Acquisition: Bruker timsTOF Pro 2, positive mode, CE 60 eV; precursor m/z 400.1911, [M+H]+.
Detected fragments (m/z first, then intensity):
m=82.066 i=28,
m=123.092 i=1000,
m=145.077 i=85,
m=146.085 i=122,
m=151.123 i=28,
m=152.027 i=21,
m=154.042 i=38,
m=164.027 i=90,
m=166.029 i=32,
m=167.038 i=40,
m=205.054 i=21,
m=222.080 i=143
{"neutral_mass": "399.1826", "fragments": "222.080 C11H13ClN3+; 146.085 C9H10N2+; 123.092 C7H11N2+", "formula": "C21H26ClN5O", "rdbe": "11", "smiles": "Cc1nn(-c2ccc(Cl)cc2)c(NC(=O)C(C)Cc2c(C)nn(C)c2C)c1C"}
